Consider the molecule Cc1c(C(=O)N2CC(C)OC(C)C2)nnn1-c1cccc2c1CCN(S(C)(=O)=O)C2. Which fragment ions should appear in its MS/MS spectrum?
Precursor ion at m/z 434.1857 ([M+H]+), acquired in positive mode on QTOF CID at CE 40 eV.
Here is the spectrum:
[84.0449,12] "C4H6NO+"; [144.0814,35]; [158.0967,19]; [183.0929,23] "C12H11N2+"; [184.0906,100]; [186.0975,25]; [198.1277,9]; [199.0874,19]; [211.0869,20] "C13H11N2O+"; [211.1240,10]; [212.0947,9]; [213.1028,72]; [251.0851,23]; [284.1757,10]; [291.0804,90]; [293.0968,24]; [299.1977,9]; [305.1320,16]; [323.1435,12]; [434.1860,13] "C20H28N5O4S+"
